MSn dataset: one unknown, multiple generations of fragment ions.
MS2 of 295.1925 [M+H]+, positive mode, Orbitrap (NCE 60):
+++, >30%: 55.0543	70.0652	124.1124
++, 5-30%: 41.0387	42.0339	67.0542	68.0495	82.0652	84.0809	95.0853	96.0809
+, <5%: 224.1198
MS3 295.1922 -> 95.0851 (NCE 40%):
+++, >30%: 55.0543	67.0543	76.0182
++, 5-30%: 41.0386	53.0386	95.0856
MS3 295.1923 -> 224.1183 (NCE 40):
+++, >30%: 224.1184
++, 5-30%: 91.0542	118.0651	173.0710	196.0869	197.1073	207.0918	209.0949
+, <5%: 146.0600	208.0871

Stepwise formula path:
C18H23N4+ -(C11H12N4)-> C7H11+
C18H23N4+ -(C4H9N)-> C14H14N3+
Formula: C18H22N4
Smiles: c1ccc(-c2cnc(NC3CCN(C4CC4)CC3)cn2)cc1
